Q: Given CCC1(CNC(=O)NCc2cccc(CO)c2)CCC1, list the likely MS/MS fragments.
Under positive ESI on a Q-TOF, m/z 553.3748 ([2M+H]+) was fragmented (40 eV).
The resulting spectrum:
strong (>30%): 112.112 259.180
medium (5-30%): 95.086 277.192
weak (<5%): 105.071 120.081 163.087
